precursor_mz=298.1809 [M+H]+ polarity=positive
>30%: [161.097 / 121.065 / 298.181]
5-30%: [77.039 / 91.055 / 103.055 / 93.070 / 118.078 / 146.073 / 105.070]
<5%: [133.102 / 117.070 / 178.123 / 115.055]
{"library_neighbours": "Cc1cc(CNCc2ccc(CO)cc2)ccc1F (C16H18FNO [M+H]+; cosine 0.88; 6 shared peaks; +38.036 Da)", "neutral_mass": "297.1729", "candidate_formulas": "C19H23NO2 (+2.5 ppm), C12H20FN7O (+7.7 ppm), C13H28ClNO4 (+9.9 ppm); 19 CHNOPSFCl formulas within 10 ppm", "formula": "C19H23NO2", "fragments": "161.097 C11H13O+; 146.073 C10H10O+; 121.065 C8H9O+; 118.078 C9H10+; 103.055 C8H7+; 93.070 C7H9+; 91.055 C7H7+; 77.039 C6H5+", "smiles": "CC(C)(C)c1ccc(C(=O)NCCc2ccc(O)cc2)cc1", "instrument": "Bruker timsTOF Pro 2", "collision_energy": "20/40/60 eV combined", "ccs": "179.4"}
